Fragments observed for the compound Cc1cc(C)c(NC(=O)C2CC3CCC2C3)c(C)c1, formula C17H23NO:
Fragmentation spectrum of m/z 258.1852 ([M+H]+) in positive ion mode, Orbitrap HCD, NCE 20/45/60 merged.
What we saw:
**MAJOR (over 30%)** 95.0853, 136.1119, 258.1856
**MODERATE (5 to 30%)** 67.0540, 121.0884
**MINOR (up to 5%)** 55.0541, 93.0697, 119.0853, 123.0802
